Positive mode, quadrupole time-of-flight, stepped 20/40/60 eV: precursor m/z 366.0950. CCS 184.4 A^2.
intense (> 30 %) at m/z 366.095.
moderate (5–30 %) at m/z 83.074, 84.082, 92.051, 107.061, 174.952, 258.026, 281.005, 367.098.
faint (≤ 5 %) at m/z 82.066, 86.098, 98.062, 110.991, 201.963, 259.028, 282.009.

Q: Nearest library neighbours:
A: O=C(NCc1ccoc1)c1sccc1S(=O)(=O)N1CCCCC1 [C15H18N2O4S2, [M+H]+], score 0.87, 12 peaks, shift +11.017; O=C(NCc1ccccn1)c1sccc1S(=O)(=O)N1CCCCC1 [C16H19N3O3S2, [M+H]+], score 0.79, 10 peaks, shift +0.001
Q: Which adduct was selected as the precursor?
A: [M+H]+
Q: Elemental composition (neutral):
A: C16H19N3O3S2
Q: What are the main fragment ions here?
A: 281.005 C11H9N2O3S2+, 258.026 C10H12NO3S2+, 92.051 C6H6N+
Q: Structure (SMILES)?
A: O=C(NCc1cccnc1)c1sccc1S(=O)(=O)N1CCCCC1
Q: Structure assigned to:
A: 3-(piperidine-1-sulfonyl)-N-[(pyridin-3-yl)methyl]thiophene-2-carboxamide
